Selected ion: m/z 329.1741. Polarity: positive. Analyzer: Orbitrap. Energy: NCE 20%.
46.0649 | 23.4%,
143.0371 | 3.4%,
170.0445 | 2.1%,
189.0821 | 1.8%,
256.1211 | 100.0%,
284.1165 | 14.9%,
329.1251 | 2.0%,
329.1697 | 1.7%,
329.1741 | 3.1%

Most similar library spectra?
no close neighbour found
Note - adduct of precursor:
[M+H]+
Molecular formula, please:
C15H25ClN4O2
Formula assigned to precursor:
C15H26ClN4O2+
Label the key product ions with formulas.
284.1165 C13H19ClN3O2+, 256.1211 C12H19ClN3O+, 143.0371 C6H8ClN2+, 46.0649 C2H8N+
Groups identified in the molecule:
amide, pyrazole, aryl chloride
Suggested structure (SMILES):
Cc1nn(CC(=O)NC(CC(C)C)C(=O)N(C)C)c(C)c1Cl
